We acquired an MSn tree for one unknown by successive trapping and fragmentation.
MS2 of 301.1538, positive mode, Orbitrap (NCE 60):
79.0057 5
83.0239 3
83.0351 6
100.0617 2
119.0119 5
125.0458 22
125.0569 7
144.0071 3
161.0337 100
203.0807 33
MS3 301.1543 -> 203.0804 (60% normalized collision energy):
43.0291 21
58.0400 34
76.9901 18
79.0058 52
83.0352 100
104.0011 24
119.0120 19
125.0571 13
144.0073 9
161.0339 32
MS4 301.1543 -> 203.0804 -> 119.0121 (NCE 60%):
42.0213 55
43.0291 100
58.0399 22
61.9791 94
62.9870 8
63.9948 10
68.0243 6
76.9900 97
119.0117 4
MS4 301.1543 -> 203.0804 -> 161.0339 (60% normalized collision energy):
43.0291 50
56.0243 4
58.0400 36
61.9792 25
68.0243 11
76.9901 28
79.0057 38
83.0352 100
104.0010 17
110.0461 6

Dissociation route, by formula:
C12H22ClN6O+ -(C6H10O)-> C6H12ClN6+ -(C3H6)-> C3H6ClN6+
ADDUCT	[M+H]+
FORMULA	C12H21ClN6O
SMILES	CCCCN(NC(C)=O)c1nc(Cl)nc(NC(C)C)n1
